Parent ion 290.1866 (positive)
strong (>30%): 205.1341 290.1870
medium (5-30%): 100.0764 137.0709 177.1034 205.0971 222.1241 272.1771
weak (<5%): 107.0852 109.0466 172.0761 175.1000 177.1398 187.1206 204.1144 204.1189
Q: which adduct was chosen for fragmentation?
[M+H-H2O]+
Candidate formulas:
C16H25N3O3 (+1.0 ppm), C9H25N9OS (-1.3 ppm), C14H27F2N3S (+1.7 ppm), C10H26N7O2P (+4.3 ppm), C12H21N9O (+9.7 ppm); 14 CHNOPSFCl formulas within 10 ppm
Molecular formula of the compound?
C16H25N3O3
Give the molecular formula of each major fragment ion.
222.1241 C11H16N3O2+; 205.1341 C12H17N2O+; 205.0971 C11H13N2O2+; 177.1034 C10H13N2O+; 137.0709 C7H9N2O+
Proposed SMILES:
CC(NC(=O)c1ccc(CN2CCOCC2)cn1)C(C)(C)O
MS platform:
Bruker timsTOF Pro 2
Energy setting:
20 eV
CCS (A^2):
171.4
